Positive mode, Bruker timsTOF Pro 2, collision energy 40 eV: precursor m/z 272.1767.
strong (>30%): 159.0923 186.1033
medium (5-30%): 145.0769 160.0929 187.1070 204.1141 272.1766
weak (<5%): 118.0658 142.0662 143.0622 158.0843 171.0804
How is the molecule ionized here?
[M+H]+
Neutral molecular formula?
C16H21N3O
Tentative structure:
Cc1cccc2c(N3CCOC(C)(C)C3C)ncnc12
